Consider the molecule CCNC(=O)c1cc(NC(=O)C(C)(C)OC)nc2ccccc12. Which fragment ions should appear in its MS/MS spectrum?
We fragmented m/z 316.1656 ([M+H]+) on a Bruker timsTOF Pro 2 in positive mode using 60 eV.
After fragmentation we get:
peakList = [
    (256.1453, 10, "C15H18N3O+"),
    (216.1140, 18, "C12H14N3O+"),
    (188.0834, 12, "C10H10N3O+"),
    (185.1071, 9, "C12H13N2+"),
    (183.0925, 28, "C12H11N2+"),
    (171.0570, 15, "C10H7N2O+"),
    (145.0775, 22, "C9H9N2+"),
    (144.0794, 54),
    (143.0684, 30),
    (142.0660, 27),
    (128.0498, 100, "C9H6N+"),
    (116.0508, 17),
    (115.0547, 13),
    (101.0386, 11),
    (73.0650, 14, "C4H9O+")
]
CCS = 181.2
